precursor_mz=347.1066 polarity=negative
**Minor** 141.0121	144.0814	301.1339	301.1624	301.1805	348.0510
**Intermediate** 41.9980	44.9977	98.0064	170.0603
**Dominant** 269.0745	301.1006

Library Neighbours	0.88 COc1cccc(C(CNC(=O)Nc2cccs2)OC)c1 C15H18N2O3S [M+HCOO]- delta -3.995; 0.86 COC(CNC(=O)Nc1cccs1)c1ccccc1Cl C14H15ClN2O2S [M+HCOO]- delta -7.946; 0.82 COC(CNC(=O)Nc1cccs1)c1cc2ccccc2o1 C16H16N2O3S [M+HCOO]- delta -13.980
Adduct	[M+HCOO]-
Neutral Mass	302.1089
Formula	C16H18N2O2S
Fragments	301.1006 C16H17N2O2S-; 269.0745 C15H13N2OS-; 170.0603 C11H8NO-; 98.0064 C4H4NS-; 41.9980 CNO-
Neutral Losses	CH2O2 (formic acid from the adduct) to 301.1006
Smiles	COC1(CNC(=O)Nc2cccs2)Cc2ccccc2C1
Instrument	Orbitrap ID-X
Collision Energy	NCE 20
